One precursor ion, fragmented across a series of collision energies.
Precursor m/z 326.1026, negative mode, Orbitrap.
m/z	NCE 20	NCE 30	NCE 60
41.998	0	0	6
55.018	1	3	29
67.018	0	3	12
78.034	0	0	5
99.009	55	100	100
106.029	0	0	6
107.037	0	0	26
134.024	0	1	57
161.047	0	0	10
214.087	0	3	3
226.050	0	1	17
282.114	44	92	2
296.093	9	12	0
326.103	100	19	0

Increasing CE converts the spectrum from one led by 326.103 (C18H16NO5-) to one led by 99.009 (C4H3O3-).
Question: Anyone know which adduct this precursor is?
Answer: [M-H]-
Question: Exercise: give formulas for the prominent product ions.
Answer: 296.093 C17H14NO4-, 282.114 C17H16NO3-, 226.050 C13H8NO3-, 161.047 C9H7NO2-, 134.024 C7H4NO2-, 107.037 C6H5NO-, 99.009 C4H3O3-, 67.018 C4H3O-
Question: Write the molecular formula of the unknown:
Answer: C18H17NO5
Question: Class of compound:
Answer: Benzenoids > Benzene and substituted derivatives > Diphenylethers
Question: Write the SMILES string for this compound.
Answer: COc1ccccc1Oc1ccc(N2CC(C(=O)O)CC2=O)cc1
Question: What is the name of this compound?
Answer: 1-[4-(2-methoxyphenoxy)phenyl]-5-oxopyrrolidine-3-carboxylic acid
